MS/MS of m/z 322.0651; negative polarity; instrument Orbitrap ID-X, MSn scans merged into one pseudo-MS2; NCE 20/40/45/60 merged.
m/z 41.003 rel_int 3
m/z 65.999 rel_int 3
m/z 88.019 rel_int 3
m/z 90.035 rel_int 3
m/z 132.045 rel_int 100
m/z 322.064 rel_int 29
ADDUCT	[M-H]-
NEUTRAL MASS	323.0728
FORMULA	C17H13N3O2S
GROUPS	amide; benzene ring; pyridine; furan; thiazole
SMILES	Cc1ccc2nc(NC(=O)c3cc4nc(C)ccc4o3)sc2c1
